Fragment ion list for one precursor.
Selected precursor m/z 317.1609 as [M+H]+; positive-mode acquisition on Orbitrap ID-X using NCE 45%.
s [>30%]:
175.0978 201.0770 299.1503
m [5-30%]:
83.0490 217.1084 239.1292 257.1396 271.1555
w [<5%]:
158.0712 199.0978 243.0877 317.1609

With [M+H]+ as the ion type, we get M = 317.1609 - 1.0073 = 316.1536.
With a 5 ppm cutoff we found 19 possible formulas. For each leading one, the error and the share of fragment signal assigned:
C16H20N4O3 +0.3 ppm, 100%
C8H22ClFN8O2 -0.6 ppm, 73%
C16H28O2S2 +1.7 ppm, 78%
C12H24F3N2O2P +2.8 ppm, 78%
C10H21N8O2P +3.5 ppm, 83%
Taking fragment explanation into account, C16H20N4O3 ranks highest (+0.3 ppm; RDBE 9).
Observed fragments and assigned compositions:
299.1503 C16H19N4O2+, loss of water (H2O)
271.1555 C15H19N4O+, loss of formic acid (or H2O + CO) (CH2O2)
257.1396 C14H17N4O+, loss of acetic acid (C2H4O2)
239.1292 C14H15N4+, loss of C2H6O3
217.1084 C11H13N4O+, loss of C5H8O2
201.0770 C10H9N4O+, loss of C6H12O2
199.0978 C11H11N4+, loss of C5H10O3
175.0978 C9H11N4+, loss of C7H10O3
83.0490 C5H7O+, loss of C11H14N4O2
Fragment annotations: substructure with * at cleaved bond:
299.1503 *C(=O)CC(C)(C)CC(=O)Nc1cccc(-c2nncn2C)c1
271.1555 *CC(C)(C)CC(=O)Nc1cccc(-c2nncn2C)c1
257.1396 *C(C)(C)CC(=O)Nc1cccc(-c2nncn2C)c1
217.1084 *CC(=O)Nc1cccc(-c2nncn2C)c1
The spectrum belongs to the C16H20N4O3 compound Cn1cnnc1-c1cccc(NC(=O)CC(C)(C)CC(=O)O)c1.
